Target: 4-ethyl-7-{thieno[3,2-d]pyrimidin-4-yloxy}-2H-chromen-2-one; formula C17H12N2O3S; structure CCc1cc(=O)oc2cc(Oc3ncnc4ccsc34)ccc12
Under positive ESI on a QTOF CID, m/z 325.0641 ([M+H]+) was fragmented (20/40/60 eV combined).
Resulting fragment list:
m/e	Relative intensity	Ion
70.9952	0.06
91.0552	0.06
98.0067	0.15
115.0548	0.06	C9H7+
117.0708	0.12	C9H9+
126.0019	0.45
145.0660	0.02	C10H9O+
153.0127	0.04	C6H5N2OS+
173.0607	0.04	C11H9O2+
200.0718	0.04
325.0651	1.00	C17H13N2O3S+
Collision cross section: 182.0
